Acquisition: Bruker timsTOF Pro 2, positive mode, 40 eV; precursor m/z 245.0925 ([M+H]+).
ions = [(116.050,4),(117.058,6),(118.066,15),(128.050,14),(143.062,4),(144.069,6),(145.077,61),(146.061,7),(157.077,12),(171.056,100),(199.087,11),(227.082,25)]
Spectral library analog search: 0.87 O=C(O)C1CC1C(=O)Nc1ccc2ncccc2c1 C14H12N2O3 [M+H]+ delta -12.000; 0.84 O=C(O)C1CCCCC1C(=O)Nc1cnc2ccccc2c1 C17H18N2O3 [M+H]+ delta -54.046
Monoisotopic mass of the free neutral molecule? 244.0848
Formula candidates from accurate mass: C5H14ClFN6O2 (+0.6 ppm), C13H12N2O3 (+1.8 ppm), C12H17ClO3 (-5.7 ppm); 21 CHNOPSFCl formulas within 10 ppm
Best-fit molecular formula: C13H12N2O3
Write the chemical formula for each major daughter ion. 227.082 C13H11N2O2+, 199.087 C12H11N2O+, 171.056 C10H7N2O+, 157.077 C10H9N2+, 145.077 C9H9N2+, 144.069 C9H8N2+, 143.062 C9H7N2+, 128.050 C9H6N+
Q: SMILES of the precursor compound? N(C(=O)CCC(=O)O)c1cnc2ccccc2c1
